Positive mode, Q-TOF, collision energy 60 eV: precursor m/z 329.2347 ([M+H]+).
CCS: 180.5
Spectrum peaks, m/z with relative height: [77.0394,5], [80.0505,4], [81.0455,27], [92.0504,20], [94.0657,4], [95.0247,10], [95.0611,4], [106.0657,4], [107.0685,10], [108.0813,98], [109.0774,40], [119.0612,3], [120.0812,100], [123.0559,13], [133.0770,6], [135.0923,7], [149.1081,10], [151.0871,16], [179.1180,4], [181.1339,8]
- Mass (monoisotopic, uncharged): 328.2263
- PRECURSOR_FORMULA: C19H29N4O+
- MS2 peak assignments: 120.0812 C8H10N+; 109.0774 C6H9N2+; 108.0813 C7H10N+
- Which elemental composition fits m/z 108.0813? C7H10N+
- The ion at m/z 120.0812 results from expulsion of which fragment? C11H19N3O
- From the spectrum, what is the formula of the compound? C19H28N4O
- What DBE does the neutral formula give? 8
- Predicted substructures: secondary amine, pyridine, pyrazole
- Structure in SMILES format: O1CCCC(CNCCc2ccc(C)cn2)C1c1ccnn1CC
